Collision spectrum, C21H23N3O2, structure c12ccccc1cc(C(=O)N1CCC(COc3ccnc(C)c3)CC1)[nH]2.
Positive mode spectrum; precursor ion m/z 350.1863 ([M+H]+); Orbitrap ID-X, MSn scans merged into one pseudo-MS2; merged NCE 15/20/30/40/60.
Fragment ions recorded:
41.039:4[C3H5+] 69.070:3[C5H9+] 70.065:3[C4H8N+] 89.038:16 98.096:100[C6H12N+] 110.060:8[C6H8NO+] 116.049:8[C8H6N+] 144.044:21[C9H6NO+] 187.053:2 241.134:18[C15H17N2O+] 350.186:6[C21H24N3O2+]
